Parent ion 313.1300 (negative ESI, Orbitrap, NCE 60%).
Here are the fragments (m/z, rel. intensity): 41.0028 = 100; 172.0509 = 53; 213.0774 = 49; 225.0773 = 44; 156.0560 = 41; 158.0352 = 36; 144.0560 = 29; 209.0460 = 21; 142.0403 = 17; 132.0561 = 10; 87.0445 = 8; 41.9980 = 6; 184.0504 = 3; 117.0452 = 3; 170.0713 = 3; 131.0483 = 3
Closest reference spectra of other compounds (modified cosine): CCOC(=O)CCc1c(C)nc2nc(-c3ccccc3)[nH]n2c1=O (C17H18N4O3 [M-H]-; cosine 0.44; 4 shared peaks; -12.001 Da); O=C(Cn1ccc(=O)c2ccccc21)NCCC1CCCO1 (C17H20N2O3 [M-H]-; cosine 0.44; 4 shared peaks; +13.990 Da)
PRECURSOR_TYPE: [M-H]-
What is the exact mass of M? 314.1379
Formula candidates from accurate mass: C16H18N4O3 (-2.0 ppm), C15H26Cl2F2 (-2.2 ppm), C9H15FN10O2 (+3.0 ppm); 21 CHNOPSFCl formulas within 5 ppm
Molecular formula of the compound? C16H18N4O3
Label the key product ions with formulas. 225.0773 C12H9N4O-, 213.0774 C11H9N4O-, 209.0460 C11H5N4O-, 184.0504 C10H6N3O-, 117.0452 C7H5N2-, 87.0445 C4H7O2-, 41.9980 CNO-, 41.0028 C2HO-
Which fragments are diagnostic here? 41.9980 = cyanate
How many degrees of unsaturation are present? 10
Molecular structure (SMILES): CCOC(=O)CCc1c(C)[nH]n(-c2nc3ccccc3[nH]2)c1=O
Identify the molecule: ethyl 3-[1-(1H-benzimidazol-2-yl)-5-hydroxy-3-methyl-1H-pyrazol-4-yl]propanoate
